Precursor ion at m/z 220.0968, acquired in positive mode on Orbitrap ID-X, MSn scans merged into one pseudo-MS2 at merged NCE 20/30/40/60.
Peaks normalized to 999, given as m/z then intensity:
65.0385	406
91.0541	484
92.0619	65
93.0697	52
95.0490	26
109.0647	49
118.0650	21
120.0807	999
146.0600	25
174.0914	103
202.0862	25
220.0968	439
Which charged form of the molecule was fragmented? [M+H]+
If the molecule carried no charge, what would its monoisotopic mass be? 219.0895
Neutral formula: C12H13NO3
In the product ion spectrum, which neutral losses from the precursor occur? CH2O2 (formic acid (or H2O + CO)) to 174.0914
What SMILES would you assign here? Cc1cccc(N2CC(C(=O)O)CC2=O)c1
